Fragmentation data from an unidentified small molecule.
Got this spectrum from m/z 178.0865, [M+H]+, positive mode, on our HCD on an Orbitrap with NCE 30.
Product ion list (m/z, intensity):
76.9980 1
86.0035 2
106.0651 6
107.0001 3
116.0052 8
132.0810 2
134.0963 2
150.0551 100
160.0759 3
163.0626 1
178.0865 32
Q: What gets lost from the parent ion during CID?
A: H2O (water) to 160.0759, C2H4 (ethylene) to 150.0551
Q: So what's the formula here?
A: C10H11NO2
Q: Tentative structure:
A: O=C(O)c1ccc2c(c1)CCCN2
